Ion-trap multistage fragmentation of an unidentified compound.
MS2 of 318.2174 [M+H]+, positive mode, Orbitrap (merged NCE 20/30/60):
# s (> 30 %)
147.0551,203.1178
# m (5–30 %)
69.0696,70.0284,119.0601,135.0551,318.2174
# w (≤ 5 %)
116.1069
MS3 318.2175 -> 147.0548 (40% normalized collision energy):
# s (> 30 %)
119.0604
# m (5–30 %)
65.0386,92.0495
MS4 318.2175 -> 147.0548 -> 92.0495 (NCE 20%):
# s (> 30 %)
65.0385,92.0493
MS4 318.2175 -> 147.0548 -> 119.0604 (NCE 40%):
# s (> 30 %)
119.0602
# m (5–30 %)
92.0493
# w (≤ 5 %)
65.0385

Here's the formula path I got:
C18H28N3O2+ -(C10H21NO)-> C8H7N2O+ -(C2HNO)-> C6H6N+
C18H28N3O2+ -(C10H21NO)-> C8H7N2O+ -(CO)-> C7H7N2+
Question: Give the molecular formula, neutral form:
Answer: C18H27N3O2
Question: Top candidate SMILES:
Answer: CC1COCCN(C(=O)Nc2ccccc2N2CCCCC2)C1
